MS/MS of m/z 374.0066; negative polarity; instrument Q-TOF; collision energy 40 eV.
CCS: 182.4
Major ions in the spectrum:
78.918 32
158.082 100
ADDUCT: [M-H]-
FORMULA: C14H18BrNO4S
SMILES: CC(C(=O)N(CC(=O)O)C1CCOCC1)c1ccc(Br)s1
